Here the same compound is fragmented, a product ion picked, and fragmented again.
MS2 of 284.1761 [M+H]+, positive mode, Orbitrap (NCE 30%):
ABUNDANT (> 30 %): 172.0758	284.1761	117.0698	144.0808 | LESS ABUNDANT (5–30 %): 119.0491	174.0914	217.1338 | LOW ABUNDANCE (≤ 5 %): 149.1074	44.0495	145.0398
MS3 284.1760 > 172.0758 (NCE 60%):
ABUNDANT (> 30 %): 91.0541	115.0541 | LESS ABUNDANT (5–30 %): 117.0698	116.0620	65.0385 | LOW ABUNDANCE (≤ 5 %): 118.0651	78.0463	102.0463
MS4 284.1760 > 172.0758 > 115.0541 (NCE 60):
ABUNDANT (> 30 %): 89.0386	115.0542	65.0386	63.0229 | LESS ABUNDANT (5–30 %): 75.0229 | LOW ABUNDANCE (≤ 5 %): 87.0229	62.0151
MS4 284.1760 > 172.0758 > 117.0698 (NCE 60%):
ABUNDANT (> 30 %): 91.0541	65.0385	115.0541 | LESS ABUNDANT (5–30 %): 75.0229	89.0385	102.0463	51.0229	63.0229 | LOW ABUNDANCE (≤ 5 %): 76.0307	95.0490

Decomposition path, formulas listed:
C17H22N3O+ -(C6H12N2)-> C11H10NO+ -(C2H3NO)-> C9H7+
C17H22N3O+ -(C6H12N2)-> C11H10NO+ -(C2HNO)-> C9H9+
Question: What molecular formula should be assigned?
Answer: C17H21N3O
Question: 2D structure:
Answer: Cc1ccc(-c2nc(CN3CC4CNCC4C3)co2)cc1
